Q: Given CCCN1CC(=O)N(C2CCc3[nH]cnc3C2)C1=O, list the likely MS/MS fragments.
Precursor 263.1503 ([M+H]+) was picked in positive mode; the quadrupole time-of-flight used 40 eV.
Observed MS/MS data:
strong (>30%): 121.0767 94.0658
medium (5-30%): 263.1511 119.0615 104.0500 77.0393
weak (<5%): 164.0833 143.0826 93.0581
